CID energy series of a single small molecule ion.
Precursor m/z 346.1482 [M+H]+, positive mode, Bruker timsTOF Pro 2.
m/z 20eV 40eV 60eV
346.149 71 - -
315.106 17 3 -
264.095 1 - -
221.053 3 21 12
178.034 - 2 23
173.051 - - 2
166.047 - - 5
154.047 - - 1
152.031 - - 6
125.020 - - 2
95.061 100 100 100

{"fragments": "315.106 C16H13F2N4O+, 221.053 C11H7F2N2O+, 178.034 C9H4F2N2+", "formula": "C17H17F2N5O", "smiles": "Cc1cc(C(=O)N(C)Cc2nccn2C)nn1-c1ccc(F)cc1F"}
